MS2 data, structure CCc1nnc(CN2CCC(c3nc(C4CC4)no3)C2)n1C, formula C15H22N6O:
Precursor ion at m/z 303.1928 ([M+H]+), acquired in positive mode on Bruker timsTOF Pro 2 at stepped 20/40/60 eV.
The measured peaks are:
192.1141: 100%; 303.1941: 38%; 95.0610: 15%; 82.0660: 12%; 110.0606: 8%; 112.0876: 4%
